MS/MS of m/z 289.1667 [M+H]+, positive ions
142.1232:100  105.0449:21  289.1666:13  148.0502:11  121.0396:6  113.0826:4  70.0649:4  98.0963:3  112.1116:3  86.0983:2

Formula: C15H20N4O2
Fragments: 148.0502 C7H6N3O+; 142.1232 C8H16NO+; 121.0396 C6H5N2O+; 70.0649 C4H8N+
Smiles: CCC1CN(C(C)c2nc(-c3ccncc3)no2)CCO1
Name: 2-ethyl-4-{1-[3-(pyridin-4-yl)-1,2,4-oxadiazol-5-yl]ethyl}morpholine
Instrument: Bruker timsTOF Pro 2
Collision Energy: stepped 20/40/60 eV
Ccs: 180.3
